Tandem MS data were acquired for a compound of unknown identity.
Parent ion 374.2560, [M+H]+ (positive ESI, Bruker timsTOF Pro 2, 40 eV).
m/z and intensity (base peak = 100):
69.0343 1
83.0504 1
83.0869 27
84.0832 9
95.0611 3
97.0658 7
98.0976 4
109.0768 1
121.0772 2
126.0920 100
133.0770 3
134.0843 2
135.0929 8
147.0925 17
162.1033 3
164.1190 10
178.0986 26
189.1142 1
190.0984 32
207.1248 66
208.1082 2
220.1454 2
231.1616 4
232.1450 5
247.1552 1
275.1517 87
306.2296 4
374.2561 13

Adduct [M+H]+ -> M = 374.2560 - 1.0073 = 373.2487 Da
Candidates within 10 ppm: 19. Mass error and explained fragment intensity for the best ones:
C20H31N5O2 +2.5 ppm, 98%
C19H35NO6 +6.1 ppm, 71%
C18H30F3N5 +9.1 ppm, 71%
The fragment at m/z 147.0925 argues against C19H35NO6, since only C20H31N5O2 gives a fit, namely C9H11N2+.
Scoring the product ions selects C20H31N5O2 (mass error +2.5 ppm, RDBE 8).
Which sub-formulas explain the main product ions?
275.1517 C14H19N4O2+, loss of C6H13N
207.1248 C10H15N4O+, loss of C10H17NO
190.0984 C10H12N3O+, loss of C10H20N2O
178.0986 C9H12N3O+, loss of C11H20N2O
147.0925 C9H11N2+, loss of C11H21N3O2
126.0920 C7H12NO+, loss of C13H20N4O
83.0869 C6H11+, loss of C14H21N5O2
Substructure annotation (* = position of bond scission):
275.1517 *C(=O)N1CC(CNC(=O)C2CC2)C(c2cncn2C)C1
190.0984 *CC1CN(C(*)=O)CC1c1cncn1C
178.0986 *C(=O)N1CC(*)C(c2cncn2C)C1
126.0920 *C(=O)N1CCC(C)CC1
Hence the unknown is CC1CCN(C(=O)N2CC(CNC(=O)C3CC3)C(c3cncn3C)C2)CC1, corresponding to C20H31N5O2.
Alternative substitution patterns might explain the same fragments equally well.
